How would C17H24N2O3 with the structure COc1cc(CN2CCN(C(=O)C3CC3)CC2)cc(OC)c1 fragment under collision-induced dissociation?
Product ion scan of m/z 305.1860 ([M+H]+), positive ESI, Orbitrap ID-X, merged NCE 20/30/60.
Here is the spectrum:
# Mass	Height	annotation
85.0758	30	C4H9N2+
91.0539	160	C7H7+
95.0488	72	C6H7O+
105.0444	26	C6H5N2+
108.0567	28	C7H8O+
121.0645	107	C8H9O+
151.0752	1000	C9H11O2+
153.1022	49	C8H13N2O+
237.1599	42	C13H21N2O2+
305.1864	460	C17H25N2O3+
